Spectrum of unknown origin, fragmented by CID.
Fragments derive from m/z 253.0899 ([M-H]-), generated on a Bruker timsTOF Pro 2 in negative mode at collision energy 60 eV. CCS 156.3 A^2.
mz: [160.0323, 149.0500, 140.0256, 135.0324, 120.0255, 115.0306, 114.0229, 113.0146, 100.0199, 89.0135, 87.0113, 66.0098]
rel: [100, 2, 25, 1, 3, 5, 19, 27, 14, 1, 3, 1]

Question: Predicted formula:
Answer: C14H11FN4
Question: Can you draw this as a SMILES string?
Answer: Fc1cccc2c(NCc3cccnc3)ncnc12
